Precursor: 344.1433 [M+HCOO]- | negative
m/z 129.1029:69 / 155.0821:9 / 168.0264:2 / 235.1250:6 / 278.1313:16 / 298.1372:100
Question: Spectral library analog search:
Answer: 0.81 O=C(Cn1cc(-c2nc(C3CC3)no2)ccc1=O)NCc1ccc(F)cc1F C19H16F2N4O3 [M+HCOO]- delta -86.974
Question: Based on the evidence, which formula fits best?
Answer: C14H19F2N3O2
Question: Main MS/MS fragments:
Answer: 298.1372 C14H18F2N3O2-; 278.1313 C14H17FN3O2-; 155.0821 C7H11N2O2-; 129.1029 C6H13N2O-
Question: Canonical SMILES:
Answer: c1c(F)ccc(F)c1CNC(=O)NCC(=O)NCC(C)C
Question: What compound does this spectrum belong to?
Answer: 2-({[(2,5-difluorophenyl)methyl]carbamoyl}amino)-N-(2-methylpropyl)acetamide
Question: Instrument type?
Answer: Bruker timsTOF Pro 2
Question: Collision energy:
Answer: 20 eV
Question: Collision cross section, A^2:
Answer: 179.2
